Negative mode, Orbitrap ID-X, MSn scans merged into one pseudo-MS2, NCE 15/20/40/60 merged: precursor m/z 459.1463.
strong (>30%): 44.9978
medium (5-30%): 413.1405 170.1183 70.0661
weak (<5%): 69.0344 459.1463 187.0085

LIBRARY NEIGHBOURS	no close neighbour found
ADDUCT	[M+HCOO]-
NEUTRAL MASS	414.1477
FORMULA	C20H28Cl2N2O3
GROUPS	urea, benzene ring, aryl chloride
SMILES	CC(C)(CNC(=O)N1CCOC2(CCOCC2)CC1)c1ccc(Cl)c(Cl)c1
